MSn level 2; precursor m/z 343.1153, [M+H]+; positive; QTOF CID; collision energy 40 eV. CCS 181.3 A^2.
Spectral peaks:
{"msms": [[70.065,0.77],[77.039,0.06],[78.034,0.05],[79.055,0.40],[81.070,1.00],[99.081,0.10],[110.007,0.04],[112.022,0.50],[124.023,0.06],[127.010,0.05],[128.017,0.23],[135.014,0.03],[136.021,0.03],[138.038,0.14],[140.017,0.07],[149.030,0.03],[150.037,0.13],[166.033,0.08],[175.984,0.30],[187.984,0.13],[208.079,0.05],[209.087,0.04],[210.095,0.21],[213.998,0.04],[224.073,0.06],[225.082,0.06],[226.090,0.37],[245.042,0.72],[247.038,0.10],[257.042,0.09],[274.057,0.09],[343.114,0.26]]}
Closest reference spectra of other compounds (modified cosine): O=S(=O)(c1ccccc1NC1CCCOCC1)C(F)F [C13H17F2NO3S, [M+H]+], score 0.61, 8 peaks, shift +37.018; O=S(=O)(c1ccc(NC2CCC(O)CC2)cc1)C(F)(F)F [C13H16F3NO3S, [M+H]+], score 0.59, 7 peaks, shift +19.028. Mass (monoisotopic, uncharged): 342.1072. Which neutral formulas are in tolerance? C15H22N2O3S2 (+2.5 ppm), C10H14F4N6O3 (+4.9 ppm), C9H19ClN6O6 (+7.5 ppm), C9H18F4N2O7 (+8.8 ppm); 83 CHNOPSFCl formulas within 10 ppm. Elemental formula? C15H22N2O3S2. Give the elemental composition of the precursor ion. C15H23N2O3S2+. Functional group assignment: sulfonamide; thioether; pyridine; pyrrolidine. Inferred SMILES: O=S(=O)(c1ccc(SCC2CCCCO2)nc1)N1CCCC1.
